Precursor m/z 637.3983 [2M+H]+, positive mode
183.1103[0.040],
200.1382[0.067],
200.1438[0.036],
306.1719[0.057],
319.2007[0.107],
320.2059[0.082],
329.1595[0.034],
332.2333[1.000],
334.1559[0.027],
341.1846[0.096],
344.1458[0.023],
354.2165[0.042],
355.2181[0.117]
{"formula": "C18H26N2O3", "fragments": "319.2007 C18H27N2O3+, 200.1438 C14H18N+", "rdbe": "7", "groups": "amide, benzene ring, piperidine", "smiles": "CCOc1ccccc1C(CC(=O)N1CCCCC1)NC(C)=O", "instrument": "Bruker timsTOF Pro 2", "collision_energy": "20 eV", "ccs": "247.8"}
